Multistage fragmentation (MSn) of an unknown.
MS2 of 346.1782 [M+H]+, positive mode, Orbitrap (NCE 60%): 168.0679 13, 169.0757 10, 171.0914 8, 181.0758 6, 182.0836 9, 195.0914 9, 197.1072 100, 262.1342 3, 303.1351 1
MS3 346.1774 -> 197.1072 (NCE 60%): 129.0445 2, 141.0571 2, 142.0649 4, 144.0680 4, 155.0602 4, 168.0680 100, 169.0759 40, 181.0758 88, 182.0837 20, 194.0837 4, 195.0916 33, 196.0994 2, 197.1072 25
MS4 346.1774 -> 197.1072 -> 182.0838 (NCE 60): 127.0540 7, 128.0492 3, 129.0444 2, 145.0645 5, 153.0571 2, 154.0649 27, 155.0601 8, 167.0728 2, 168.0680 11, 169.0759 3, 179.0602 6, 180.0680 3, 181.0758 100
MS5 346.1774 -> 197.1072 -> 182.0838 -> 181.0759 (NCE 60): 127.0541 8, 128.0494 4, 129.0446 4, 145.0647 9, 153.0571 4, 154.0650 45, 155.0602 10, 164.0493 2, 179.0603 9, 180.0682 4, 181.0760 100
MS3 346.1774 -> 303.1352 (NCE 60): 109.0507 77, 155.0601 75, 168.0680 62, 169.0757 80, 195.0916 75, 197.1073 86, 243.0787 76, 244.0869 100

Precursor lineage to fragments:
C19H20N7+ -(C6H7N5)-> C13H13N2+ -(CH3)-> C12H10N2+ -(H)-> C12H9N2+
C19H20N7+ -(C2H5N)-> C17H15N6+
Question: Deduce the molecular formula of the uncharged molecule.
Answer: C19H19N7
Question: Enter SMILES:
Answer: Cc1cc(N2CCC(c3ccc4cccnc4n3)CC2)n2ncnc2n1
Question: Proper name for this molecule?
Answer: 2-(1-{5-methyl-[1,2,4]triazolo[1,5-a]pyrimidin-7-yl}piperidin-4-yl)-1,8-naphthyridine
